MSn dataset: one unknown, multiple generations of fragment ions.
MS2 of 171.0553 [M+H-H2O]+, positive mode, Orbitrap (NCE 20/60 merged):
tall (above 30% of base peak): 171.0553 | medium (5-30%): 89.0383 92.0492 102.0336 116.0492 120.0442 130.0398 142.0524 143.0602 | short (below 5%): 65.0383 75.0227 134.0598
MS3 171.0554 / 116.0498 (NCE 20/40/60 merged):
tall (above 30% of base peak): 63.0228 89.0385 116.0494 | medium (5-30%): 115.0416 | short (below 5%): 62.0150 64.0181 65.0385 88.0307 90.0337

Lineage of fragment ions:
C10H7N2O+, minus C2HNO gives C8H6N+
MolecularFormula:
C10H8N2O2
Structure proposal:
n1cc[nH]c1-c1ccccc1C(=O)O
Which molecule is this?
2-(1H-imidazol-2-yl)benzoic acid
